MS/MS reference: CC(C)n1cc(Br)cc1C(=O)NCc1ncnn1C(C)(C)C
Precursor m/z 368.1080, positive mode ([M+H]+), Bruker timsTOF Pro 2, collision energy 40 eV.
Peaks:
82.041 4
125.046 5
143.944 4
145.960 2
171.940 78
188.007 5
213.987 100
CCS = 187.2
